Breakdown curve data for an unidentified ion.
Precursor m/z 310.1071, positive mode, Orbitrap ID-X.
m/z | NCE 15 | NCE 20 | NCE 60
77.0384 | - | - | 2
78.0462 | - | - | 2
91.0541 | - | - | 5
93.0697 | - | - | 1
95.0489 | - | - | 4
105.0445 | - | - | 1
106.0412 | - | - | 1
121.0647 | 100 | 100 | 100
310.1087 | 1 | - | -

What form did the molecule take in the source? [M+H]+
Major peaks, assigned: 121.0647 C8H9O+
Deduce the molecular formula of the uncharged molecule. C18H15NO4
Putative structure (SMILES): COc1ccc(Cn2cc(C(=O)O)c(=O)c3ccccc32)cc1
Which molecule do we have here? BQCA
